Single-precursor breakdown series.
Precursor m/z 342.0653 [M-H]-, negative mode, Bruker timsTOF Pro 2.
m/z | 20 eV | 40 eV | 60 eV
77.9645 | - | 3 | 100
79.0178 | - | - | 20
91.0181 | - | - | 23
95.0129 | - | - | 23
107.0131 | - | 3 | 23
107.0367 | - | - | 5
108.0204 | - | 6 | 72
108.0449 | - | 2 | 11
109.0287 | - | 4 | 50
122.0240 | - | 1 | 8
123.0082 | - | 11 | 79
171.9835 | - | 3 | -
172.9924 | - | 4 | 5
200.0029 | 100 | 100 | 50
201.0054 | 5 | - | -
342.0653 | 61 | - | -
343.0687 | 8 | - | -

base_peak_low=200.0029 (C7H6NO4S-); base_peak_high=77.9645 (NO2S-)
- Give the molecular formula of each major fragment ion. 200.0029 C7H6NO4S-, 109.0287 C6H5O2-, 108.0449 C6H6NO-, 108.0204 C6H4O2-, 107.0131 C6H3O2-, 95.0129 C5H3O2-, 91.0181 C6H3O-, 79.0178 C5H3O-
- From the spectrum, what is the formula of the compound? C14H17NO7S
- Enter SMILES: O=C(O)C1(CNS(=O)(=O)c2cccc3c2OCO3)CCOCC1
- Compound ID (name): 4-[(1,3-dioxaindane-4-sulfonamido)methyl]oxane-4-carboxylic acid
